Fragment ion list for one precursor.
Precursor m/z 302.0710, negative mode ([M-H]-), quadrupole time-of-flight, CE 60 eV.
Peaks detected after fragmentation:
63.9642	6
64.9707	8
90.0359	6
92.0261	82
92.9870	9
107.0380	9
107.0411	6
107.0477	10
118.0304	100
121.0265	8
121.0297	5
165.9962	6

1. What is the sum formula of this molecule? C12H17NO6S
2. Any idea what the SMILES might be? c1(OC)cccc(OC)c1S(=O)(=O)N(C)CCC(=O)O
3. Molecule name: 3-(N-methyl-2,6-dimethoxybenzenesulfonamido)propanoic acid
